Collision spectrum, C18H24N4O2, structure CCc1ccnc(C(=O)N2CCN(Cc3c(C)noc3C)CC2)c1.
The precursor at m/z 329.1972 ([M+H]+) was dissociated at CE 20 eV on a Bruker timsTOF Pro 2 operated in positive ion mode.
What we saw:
m/z;INTENSITY;annotation
110.061;27;C6H8NO+
177.103;11;C10H13N2O+
202.134;2;C12H16N3+
218.130;3;C12H16N3O+
220.145;100;C12H18N3O+
329.198;10;C18H25N4O2+
Collision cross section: 179.9
